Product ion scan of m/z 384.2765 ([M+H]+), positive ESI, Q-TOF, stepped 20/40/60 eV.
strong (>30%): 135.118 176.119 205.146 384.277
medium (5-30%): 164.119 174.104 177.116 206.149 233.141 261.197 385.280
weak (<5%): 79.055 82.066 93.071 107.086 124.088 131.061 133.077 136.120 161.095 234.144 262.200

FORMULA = C22H33N5O
SMILES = CN(C)c1ccc(C2CCCN2CC(=O)NC2C3CC4CC(C3)CC2C4)nn1
